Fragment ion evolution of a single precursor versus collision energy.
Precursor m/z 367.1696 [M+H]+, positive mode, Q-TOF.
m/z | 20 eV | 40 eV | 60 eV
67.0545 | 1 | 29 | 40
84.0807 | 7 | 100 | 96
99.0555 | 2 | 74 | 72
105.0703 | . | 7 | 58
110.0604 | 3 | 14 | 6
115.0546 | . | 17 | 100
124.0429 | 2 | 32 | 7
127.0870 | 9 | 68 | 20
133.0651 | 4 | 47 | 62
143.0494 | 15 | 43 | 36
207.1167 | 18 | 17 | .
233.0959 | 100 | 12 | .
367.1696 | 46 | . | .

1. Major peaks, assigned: 143.0494 C10H7O+, 133.0651 C9H9O+, 127.0870 C6H11N2O+, 124.0429 C3H10NO2S+, 115.0546 C9H7+, 110.0604 C6H8NO+, 105.0703 C8H9+, 84.0807 C5H10N+
2. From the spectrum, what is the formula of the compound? C18H26N2O4S
3. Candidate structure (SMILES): CCCS(=O)(=O)NC1CCN(C(=O)C2(O)Cc3ccccc3C2)CC1
4. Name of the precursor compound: N-[1-(2-hydroxy-2,3-dihydro-1H-indene-2-carbonyl)piperidin-4-yl]propane-1-sulfonamide
